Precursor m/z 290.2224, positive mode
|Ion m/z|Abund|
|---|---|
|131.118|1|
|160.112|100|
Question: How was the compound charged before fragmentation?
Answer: [M+H]+
Question: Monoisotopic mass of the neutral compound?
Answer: 289.2154
Question: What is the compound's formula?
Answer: C17H27N3O
Question: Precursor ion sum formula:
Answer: C17H28N3O+
Question: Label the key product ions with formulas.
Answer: 160.112 C11H14N+
Question: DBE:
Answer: 6
Question: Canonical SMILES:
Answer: CC(C)NC(=O)CCNC1CCCN(C)c2ccccc21
Question: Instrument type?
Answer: Orbitrap ID-X
Question: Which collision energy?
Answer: NCE 20%
